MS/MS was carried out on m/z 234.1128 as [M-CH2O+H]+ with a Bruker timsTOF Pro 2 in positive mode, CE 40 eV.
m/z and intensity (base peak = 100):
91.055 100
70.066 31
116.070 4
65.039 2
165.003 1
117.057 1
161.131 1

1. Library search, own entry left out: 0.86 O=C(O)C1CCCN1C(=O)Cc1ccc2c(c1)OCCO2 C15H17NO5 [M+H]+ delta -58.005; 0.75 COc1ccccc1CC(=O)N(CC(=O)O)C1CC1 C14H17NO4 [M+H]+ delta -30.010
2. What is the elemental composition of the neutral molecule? C14H17NO4
3. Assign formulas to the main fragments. 116.070 C5H10NO2+; 91.055 C7H7+; 70.066 C4H8N+
4. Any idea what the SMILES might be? Cc1ccc(C(=O)NC2CCOC2C(=O)O)cc1C
